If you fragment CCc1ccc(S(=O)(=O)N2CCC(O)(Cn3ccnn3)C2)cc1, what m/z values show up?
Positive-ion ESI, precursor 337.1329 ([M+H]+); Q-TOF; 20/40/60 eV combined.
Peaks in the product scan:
BEGIN PEAKS
337.1335 [87] "C15H21N4O3S+"
250.0896 [56] "C13H16NO2S+"
198.0596 [14] "C9H12NO2S+"
171.0485 [9] "C8H11O2S+"
169.0322 [100] "C8H9O2S+"
153.0378 [19] "C8H9OS+"
139.0870 [4] "C7H11N2O+"
133.0774 [11]
124.0773 [5]
123.0818 [5]
105.0704 [94] "C8H9+"
103.0553 [34] "C8H7+"
98.0609 [7] "C5H8NO+"
84.0458 [5] "C4H6NO+"
82.0657 [11] "C5H8N+"
80.0508 [6] "C5H6N+"
79.0548 [37] "C6H7+"
77.0391 [33] "C6H5+"
70.0408 [6] "C2H4N3+"
END PEAKS
CCS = 180.2
